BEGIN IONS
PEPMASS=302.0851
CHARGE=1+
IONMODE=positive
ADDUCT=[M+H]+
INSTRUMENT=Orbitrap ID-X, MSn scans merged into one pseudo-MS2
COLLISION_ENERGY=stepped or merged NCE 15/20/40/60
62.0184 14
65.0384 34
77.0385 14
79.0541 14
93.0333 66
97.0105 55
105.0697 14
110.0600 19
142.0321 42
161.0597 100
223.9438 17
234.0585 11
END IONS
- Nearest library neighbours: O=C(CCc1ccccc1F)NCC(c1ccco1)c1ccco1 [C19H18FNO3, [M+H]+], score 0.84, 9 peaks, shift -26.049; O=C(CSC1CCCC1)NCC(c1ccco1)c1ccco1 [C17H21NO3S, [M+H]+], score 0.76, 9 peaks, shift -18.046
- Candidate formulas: C9H15N7OS2 (-0.4 ppm), C16H15NO3S (+1.9 ppm), C8H19N3O5S2 (+4.0 ppm); 19 CHNOPSFCl formulas within 5 ppm
- What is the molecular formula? C16H15NO3S
- What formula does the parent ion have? C16H16NO3S+
- Any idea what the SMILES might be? C(NC(=O)Cc1ccsc1)C(c1ccco1)c1ccco1
